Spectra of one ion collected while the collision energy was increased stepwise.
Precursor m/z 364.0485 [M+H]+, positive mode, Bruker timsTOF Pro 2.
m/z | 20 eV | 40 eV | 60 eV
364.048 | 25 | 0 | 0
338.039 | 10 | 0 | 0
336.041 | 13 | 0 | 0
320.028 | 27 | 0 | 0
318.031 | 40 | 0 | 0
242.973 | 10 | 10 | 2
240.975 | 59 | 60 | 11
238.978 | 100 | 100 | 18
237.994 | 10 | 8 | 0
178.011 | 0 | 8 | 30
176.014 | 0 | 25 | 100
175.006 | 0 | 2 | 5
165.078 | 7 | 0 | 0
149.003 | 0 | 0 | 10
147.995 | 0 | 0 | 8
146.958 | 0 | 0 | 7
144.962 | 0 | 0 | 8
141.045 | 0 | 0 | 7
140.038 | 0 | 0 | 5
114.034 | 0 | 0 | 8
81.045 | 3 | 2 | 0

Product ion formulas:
238.978 C10H5Cl2N2O+
Candidate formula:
C14H11Cl2N7O
What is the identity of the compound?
1-(2,4-dichlorophenyl)-N-[1-(1H-1,2,3,4-tetrazol-5-yl)cyclopropyl]-1H-pyrazole-3-carboxamide
Which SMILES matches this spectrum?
O=C(NC1(c2nnn[nH]2)CC1)c1ccn(-c2ccc(Cl)cc2Cl)n1
